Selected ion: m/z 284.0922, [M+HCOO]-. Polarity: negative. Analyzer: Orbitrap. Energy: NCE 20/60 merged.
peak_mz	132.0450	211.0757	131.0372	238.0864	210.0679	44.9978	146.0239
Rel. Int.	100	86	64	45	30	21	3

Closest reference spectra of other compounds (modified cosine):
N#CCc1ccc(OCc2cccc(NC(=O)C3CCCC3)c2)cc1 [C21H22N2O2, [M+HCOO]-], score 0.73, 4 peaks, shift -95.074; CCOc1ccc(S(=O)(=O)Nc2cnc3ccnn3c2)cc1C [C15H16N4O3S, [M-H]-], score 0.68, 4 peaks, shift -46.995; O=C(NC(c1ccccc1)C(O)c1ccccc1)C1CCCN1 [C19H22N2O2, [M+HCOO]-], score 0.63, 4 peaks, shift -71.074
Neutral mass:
239.0946
Give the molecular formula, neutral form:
C15H13NO2
What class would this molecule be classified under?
Phenylpropanoids and polyketides / Stilbenes
Output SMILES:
N#CC(Cc1ccc(O)cc1)c1ccc(O)cc1
